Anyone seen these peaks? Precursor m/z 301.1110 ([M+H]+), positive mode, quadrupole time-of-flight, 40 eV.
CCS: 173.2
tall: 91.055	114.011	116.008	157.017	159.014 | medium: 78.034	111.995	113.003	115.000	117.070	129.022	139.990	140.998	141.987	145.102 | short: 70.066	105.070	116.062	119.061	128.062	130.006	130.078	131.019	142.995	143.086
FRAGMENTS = 157.017 C6H6ClN2O+; 139.990 C6H3ClNO+; 114.011 C5H5ClN+; 91.055 C7H7+; 78.034 C5H4N+
DIAGNOSTIC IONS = 91.055 = benzyl/tropylium
FORMULA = C17H17ClN2O
SMILES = O=C(NC(Cc1ccccc1)C1CC1)c1ccncc1Cl
